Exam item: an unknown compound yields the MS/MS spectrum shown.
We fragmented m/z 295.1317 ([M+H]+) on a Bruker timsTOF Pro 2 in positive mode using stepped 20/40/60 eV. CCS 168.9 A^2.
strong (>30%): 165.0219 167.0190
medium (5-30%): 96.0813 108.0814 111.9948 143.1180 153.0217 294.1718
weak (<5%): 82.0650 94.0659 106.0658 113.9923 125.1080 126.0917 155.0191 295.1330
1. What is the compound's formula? C14H19ClN4O
2. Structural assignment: NCC1(O)CCN(Cc2cnc3ccc(Cl)cn23)CC1
